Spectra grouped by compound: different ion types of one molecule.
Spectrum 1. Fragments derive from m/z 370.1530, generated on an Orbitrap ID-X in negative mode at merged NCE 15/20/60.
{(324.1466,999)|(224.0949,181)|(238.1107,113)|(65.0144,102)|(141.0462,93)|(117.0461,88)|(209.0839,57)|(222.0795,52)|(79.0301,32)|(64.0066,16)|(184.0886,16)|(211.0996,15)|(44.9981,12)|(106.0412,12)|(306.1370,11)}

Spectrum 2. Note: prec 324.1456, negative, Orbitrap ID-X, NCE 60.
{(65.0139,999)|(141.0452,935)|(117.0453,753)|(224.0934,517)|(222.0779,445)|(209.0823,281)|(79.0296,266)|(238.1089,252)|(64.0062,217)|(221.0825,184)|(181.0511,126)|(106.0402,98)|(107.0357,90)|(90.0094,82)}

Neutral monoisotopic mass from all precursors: 325.1548 from 370.1530 as [M+HCOO]-, 325.1529 from 324.1456 as [M-H]-.
Write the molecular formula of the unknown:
C17H19N5O2
Q: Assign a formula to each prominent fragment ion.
from the [M+HCOO]- precursor, 324.1466 C17H18N5O2-; 238.1107 C13H12N5-; 224.0949 C12H10N5-; 222.0795 C12H8N5-; 209.0839 C12H9N4-
Putative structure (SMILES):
Cc1nc(NCC2(O)CCOC2)c2cnn(-c3ccccc3)c2n1
